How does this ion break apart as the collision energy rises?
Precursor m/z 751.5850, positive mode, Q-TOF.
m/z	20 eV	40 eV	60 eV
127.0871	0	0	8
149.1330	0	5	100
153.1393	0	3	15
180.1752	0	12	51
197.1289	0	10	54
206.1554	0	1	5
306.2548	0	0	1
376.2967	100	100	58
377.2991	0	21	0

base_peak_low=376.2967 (C22H38N3O2+); base_peak_high=149.1330 (C11H17+)
{"adduct": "[2M+H]+", "fragments": "376.2967 C22H38N3O2+, 197.1289 C10H17N2O2+, 180.1752 C12H22N+, 153.1393 C9H17N2+, 149.1330 C11H17+", "formula": "C22H37N3O2", "smiles": "C1C2CC3CC1CC(CN(C)C(=O)NC1CCN(C(=O)C(C)C)CC1)(C3)C2"}
